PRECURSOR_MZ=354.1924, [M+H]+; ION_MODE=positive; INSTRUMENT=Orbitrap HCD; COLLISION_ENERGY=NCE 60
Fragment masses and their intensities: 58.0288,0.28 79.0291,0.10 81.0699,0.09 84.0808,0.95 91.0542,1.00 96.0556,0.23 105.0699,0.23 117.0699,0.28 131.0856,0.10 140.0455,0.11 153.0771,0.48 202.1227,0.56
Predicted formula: C19H23N5O2
Annotated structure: CNC(=O)c1ccc(NC(=O)N2CCCC2(C)Cc2ccccc2)nn1
